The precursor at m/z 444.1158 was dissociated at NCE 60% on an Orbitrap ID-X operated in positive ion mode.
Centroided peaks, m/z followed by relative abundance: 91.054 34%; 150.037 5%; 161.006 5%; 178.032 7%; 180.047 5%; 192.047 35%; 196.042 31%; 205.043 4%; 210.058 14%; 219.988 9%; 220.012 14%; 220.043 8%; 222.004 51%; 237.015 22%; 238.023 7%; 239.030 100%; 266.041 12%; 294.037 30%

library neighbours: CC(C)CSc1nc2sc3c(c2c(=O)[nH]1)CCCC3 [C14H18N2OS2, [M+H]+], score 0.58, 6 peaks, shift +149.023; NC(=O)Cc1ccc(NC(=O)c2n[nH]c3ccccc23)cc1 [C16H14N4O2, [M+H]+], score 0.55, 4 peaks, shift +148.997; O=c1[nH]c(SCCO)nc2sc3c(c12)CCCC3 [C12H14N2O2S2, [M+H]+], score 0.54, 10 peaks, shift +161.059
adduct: [M+H]+
formula: C20H21N5O3S2
groups: amide; imide; urea; thioether; benzene ring; thiophene; pyrimidine
smiles: Nn1c(SCC(=O)NC(=O)NCc2ccccc2)nc2sc3c(c2c1=O)CCCC3
